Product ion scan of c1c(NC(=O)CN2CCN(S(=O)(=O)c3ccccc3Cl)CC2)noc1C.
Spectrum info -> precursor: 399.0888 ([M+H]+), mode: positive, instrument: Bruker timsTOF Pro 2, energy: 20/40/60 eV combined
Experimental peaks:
68.050 3 C4H6N+
70.065 5 C4H8N+
82.053 2 C4H6N2+
83.060 7 C4H7N2+
85.076 3 C4H9N2+
97.076 43 C5H9N2+
99.092 21 C5H11N2+
111.000 2 C6H4Cl+
139.051 2 C6H7N2O2+
261.046 4 C10H14ClN2O2S+
273.046 100 C11H14ClN2O2S+
399.089 69 C16H20ClN4O4S+
CCS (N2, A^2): 193.0
